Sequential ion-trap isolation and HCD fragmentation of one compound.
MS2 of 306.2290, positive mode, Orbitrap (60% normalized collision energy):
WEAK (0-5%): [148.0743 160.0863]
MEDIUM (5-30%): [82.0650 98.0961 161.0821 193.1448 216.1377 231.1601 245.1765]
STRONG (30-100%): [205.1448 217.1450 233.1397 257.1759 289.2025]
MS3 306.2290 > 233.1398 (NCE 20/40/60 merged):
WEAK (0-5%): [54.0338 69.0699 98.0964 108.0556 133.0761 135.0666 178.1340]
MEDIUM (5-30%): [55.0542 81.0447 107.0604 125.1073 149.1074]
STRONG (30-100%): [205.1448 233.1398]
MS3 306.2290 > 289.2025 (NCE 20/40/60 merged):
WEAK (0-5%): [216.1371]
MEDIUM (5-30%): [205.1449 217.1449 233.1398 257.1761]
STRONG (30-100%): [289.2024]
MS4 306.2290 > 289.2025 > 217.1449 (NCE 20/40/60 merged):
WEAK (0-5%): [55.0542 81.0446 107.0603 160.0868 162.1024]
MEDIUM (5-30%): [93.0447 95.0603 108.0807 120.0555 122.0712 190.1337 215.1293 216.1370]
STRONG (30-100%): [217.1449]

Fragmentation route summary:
C16H28N5O+ -(C4H11N)-> C12H17N4O+
C16H28N5O+ -(H3N)-> C16H25N4O+ -(C4H8O)-> C12H17N4+
adduct	[M+H]+
formula	C16H27N5O
smiles	COC1CC(CN)N(c2cc(N3CCC(C)CC3)ncn2)C1
